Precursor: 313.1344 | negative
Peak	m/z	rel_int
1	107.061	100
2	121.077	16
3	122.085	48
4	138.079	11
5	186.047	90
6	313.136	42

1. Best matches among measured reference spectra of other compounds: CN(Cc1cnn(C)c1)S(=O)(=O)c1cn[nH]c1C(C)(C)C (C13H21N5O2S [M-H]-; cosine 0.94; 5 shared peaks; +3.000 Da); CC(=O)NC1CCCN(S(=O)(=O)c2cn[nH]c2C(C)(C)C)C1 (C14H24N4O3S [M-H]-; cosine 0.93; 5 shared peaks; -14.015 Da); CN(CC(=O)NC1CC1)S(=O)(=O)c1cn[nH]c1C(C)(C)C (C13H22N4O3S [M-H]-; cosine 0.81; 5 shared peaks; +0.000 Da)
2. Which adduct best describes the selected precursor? [M-H]-
3. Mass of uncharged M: 314.1413
4. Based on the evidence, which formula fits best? C13H22N4O3S
5. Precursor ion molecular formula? C13H21N4O3S-
6. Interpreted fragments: 186.047 C7H10N2O2S-, 122.085 C7H10N2-, 107.061 C6H7N2-
7. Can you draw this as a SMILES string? CC(=O)N1CCN(S(=O)(=O)c2cn[nH]c2C(C)(C)C)CC1
8. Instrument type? Bruker timsTOF Pro 2
9. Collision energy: 40 eV
10. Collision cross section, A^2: 172.4
